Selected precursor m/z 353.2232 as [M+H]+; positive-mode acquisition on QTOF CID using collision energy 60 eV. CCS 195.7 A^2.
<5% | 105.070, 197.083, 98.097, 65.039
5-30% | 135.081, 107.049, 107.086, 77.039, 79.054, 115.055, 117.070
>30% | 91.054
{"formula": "C22H28N2O2", "smiles": "CCOc1ccccc1CNc1ccc(C(=O)N2CCCCCC2)cc1", "name": "4-(azepane-1-carbonyl)-N-[(2-ethoxyphenyl)methyl]aniline"}
